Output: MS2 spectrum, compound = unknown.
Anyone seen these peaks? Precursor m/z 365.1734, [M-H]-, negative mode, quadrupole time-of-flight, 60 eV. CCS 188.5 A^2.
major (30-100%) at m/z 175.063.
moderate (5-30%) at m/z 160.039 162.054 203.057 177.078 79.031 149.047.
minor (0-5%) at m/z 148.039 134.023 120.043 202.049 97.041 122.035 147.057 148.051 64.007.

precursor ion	C19H21N6O2-
formula	C19H22N6O2
groups	amide, tertiary amine, benzene ring, pyrazole, pyrimidine
smiles	CN1Cc2ccccc2C(NC(=O)CCc2nc3c(cnn3C)c(=O)[nH]2)C1
